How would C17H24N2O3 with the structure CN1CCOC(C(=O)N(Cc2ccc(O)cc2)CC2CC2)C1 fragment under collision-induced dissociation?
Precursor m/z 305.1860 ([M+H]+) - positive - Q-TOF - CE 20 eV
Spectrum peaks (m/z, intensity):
ABUNDANT (over 30%) at m/z 199.1448 [C10H19N2O2+].
LESS ABUNDANT (5 to 30%) at m/z 100.0757 [C5H10NO+] 107.0494 [C7H7O+] 305.1863 [C17H25N2O3+].
Ion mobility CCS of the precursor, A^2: 176.2
